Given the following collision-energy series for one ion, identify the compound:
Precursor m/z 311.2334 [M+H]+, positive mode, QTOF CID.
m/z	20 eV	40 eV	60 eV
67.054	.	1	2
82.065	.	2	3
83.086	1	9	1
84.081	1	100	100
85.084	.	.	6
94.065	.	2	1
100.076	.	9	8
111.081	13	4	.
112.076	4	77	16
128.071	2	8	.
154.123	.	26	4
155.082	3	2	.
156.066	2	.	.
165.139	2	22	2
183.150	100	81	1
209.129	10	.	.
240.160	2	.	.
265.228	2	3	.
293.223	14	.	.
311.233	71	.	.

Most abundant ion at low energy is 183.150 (C10H19N2O+); at high energy it is 84.081 (C5H10N+).
Formula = C17H30N2O3
Smiles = CCC(C)(C)C(O)C(=O)N1CCCC(C(=O)NCC2CC2)C1
